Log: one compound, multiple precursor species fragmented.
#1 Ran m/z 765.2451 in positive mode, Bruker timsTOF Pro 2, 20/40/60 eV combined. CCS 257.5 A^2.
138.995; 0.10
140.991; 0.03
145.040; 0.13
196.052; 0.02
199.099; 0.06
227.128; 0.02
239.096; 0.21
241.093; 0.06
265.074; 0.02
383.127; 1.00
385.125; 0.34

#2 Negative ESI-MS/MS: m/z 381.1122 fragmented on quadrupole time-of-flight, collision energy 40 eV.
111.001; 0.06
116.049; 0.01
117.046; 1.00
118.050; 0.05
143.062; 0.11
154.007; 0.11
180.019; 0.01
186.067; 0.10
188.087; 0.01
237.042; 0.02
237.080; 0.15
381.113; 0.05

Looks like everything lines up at 382.1189 from 765.2451 as [2M+H]+; 382.1195 from 381.1122 as [M-H]- neutral.
formula	C20H19ClN4O2
fragments	from the [M-H]- precursor, 237.080 C12H14ClN2O-, 186.067 C10H8N3O-, 154.007 C7H5ClNO-, 117.046 C7H5N2-, 111.001 C6H4Cl-
name	3-[4-(3-chlorobenzoyl)-1,4-diazepane-1-carbonyl]-1H-indazole
smiles	O=C(c1cccc(Cl)c1)N1CCCN(C(=O)c2n[nH]c3ccccc23)CC1
